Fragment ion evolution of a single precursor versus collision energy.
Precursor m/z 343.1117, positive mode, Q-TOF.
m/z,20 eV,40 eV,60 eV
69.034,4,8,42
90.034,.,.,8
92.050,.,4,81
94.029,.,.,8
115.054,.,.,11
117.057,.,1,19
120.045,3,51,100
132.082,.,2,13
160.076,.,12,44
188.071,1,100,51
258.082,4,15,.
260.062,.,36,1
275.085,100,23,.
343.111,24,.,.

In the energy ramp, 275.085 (C14H15N2O2S+) starts as the base peak and 120.045 (C7H6NO+) ends as it.
Determine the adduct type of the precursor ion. [M+H]+
Label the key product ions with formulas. 275.085 C14H15N2O2S+, 260.062 C13H12N2O2S+, 258.082 C14H14N2OS+, 188.071 C11H10NO2+, 160.076 C10H10NO+, 132.082 C9H10N+, 120.045 C7H6NO+, 117.057 C8H7N+
Identify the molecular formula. C18H18N2O3S
Enter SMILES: CS(=O)c1ccc(NC(=O)c2cccc(NC(=O)C3CC3)c2)cc1
